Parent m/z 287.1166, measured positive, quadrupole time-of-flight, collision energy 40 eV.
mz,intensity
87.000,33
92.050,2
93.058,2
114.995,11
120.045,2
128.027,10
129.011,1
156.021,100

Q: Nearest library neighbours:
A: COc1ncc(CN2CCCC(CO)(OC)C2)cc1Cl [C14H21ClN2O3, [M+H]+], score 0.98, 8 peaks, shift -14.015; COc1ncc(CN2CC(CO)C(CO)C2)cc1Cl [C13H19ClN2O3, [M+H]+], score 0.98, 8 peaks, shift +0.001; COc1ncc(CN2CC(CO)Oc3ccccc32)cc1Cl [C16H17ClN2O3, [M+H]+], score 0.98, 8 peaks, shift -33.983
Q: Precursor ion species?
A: [M+H]+
Q: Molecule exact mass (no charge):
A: 286.1084
Q: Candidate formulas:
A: C12H11FN8 (+0.9 ppm), C13H19ClN2O3 (+3.2 ppm), C11H21ClF2N2S (+3.9 ppm), C16H15FN2O2 (-8.5 ppm); 31 CHNOPSFCl formulas within 10 ppm
Q: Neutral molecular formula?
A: C13H19ClN2O3
Q: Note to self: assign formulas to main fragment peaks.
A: 156.021 C7H7ClNO+; 128.027 C6H7ClN+
Q: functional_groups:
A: alcohol, methoxy, tertiary amine, pyridine, piperidine, aryl chloride
Q: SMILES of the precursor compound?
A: COc1ncc(CN2CCC(O)C(CO)C2)cc1Cl
